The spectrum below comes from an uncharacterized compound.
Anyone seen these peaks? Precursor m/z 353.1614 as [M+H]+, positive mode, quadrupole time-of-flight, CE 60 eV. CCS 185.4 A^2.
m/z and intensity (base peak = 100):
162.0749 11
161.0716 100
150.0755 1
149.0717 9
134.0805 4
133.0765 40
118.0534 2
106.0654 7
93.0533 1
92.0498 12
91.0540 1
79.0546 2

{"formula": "C19H20N4O3", "rdbe": "12", "smiles": "Cn1c(=O)n(CCC(=O)NC(C(N)=O)c2ccccc2)c2ccccc21"}
